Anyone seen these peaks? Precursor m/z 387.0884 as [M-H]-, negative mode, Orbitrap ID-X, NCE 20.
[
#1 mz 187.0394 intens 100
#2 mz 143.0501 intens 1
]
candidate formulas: C23H16O6 (+2.5 ppm), C17H18F2O8 (-3.3 ppm), C8H20F4N6O3S2 (-4.6 ppm); 88 CHNOPSFCl formulas within 5 ppm
formula: C23H16O6
fragments: 187.0394 C11H7O3-
class: Naphthalenecarboxylic acids and derivatives
groups: carboxylic acid, phenol, benzene ring
smiles: O=C(O)c1cc2ccccc2c(Cc2c(O)c(C(=O)O)cc3ccccc23)c1O
name: Pamoic acid
